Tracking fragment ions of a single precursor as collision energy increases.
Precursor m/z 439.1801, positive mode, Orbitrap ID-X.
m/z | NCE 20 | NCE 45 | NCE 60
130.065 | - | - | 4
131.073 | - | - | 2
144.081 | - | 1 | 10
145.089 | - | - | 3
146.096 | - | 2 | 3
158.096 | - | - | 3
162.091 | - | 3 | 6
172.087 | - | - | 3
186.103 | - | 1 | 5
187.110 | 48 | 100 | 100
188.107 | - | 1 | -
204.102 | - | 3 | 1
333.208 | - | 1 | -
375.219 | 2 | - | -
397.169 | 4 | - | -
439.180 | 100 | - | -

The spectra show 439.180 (C23H27N4O3S+) as the strongest signal at low energy, with 187.110 (C11H13N3+) taking its place at high energy.
Adduct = [M+H]+
Fragments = 187.110 C11H13N3+; 144.081 C10H10N+
Formula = C23H26N4O3S
Smiles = CC(=O)N1CCc2ccc(S(=O)(=O)Nc3cc(-c4cc(C)cc(C)c4)[nH]n3)cc2CC1
